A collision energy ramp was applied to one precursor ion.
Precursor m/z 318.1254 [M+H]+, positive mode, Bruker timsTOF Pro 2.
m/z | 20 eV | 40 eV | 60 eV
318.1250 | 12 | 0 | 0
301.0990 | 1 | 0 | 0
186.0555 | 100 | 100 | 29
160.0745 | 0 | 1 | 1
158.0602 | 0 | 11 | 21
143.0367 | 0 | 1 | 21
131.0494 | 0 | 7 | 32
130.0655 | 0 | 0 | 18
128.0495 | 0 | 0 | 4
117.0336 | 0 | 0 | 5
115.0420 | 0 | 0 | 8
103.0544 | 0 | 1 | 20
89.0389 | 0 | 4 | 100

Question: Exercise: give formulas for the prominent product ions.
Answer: 186.0555 C11H8NO2+, 158.0602 C10H8NO+, 143.0367 C9H5NO+, 130.0655 C9H8N+
Question: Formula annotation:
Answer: C16H16FN3O3
Question: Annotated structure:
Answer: Cn1cc(C(=O)N2CC(F)CC2C(N)=O)c2ccccc2c1=O
